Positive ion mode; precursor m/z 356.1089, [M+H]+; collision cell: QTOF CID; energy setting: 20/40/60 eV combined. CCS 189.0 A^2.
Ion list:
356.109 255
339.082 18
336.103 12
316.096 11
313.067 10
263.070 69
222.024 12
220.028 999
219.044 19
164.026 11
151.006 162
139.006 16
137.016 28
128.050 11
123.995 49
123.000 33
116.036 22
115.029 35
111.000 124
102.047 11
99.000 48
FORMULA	C15H16ClF2N5O
SMILES	Cc1nn(-c2cccc(Cl)c2)nc1C(=O)N1CCNCC1C(F)F
